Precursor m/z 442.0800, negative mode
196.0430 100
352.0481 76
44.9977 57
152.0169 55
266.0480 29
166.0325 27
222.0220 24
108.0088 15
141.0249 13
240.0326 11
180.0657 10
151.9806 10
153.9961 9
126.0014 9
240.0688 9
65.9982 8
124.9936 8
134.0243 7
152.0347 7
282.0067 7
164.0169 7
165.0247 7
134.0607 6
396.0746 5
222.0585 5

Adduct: [M+HCOO]-
Formula: C17H19NO8S
Precursor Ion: C18H20NO10S-
Fragments: 352.0481 C15H14NO7S-; 196.0430 C9H10NO2S-; 44.9977 CHO2-
Class: Amino acids, peptides, and analogues
Smiles: Cc1oc(=O)oc1COC(=O)C1=C(C2CCCO2)SC2C(C(C)O)C(=O)N12
Name: Faropenem daloxate
Instrument: Orbitrap ID-X, MSn scans merged into one pseudo-MS2
Collision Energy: NCE 15/20/40/60 merged
